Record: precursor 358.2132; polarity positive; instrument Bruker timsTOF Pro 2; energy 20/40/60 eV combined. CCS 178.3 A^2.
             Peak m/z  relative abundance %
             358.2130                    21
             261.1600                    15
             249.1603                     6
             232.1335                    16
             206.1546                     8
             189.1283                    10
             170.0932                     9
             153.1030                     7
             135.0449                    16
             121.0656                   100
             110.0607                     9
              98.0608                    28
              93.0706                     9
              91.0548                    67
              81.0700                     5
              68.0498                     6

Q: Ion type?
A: [M+H]+
Q: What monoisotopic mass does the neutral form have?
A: 357.2052
Q: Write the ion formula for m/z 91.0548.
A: C7H7+
Q: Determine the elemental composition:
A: C20H27N3O3
Q: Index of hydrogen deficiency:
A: 9
Q: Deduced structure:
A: COc1ccccc1C1(CNC(=O)NCc2c(C)noc2C)CCCC1
Q: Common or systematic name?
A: 1-[(3,5-dimethyl-1,2-oxazol-4-yl)methyl]-3-{[1-(2-methoxyphenyl)cyclopentyl]methyl}urea
